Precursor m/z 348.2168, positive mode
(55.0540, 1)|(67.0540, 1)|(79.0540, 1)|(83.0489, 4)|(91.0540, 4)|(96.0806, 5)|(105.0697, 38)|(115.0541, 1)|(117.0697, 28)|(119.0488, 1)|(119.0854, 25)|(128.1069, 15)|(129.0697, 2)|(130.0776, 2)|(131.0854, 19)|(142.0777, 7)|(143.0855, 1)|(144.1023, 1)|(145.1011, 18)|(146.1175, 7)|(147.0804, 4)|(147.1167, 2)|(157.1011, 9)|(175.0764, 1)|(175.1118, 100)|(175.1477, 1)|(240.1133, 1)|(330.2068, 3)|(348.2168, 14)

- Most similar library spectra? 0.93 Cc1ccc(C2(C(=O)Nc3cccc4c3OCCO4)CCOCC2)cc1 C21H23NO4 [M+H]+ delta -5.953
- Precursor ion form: [M+H]+
- exact_mass_neutral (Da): 347.2097
- Which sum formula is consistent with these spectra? C20H29NO4
- In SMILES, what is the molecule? COCC1(O)CCN(C(=O)C2(c3ccc(C)cc3)CCOCC2)CC1
- Instrument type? Orbitrap ID-X
- Energy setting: merged NCE 20/30/60
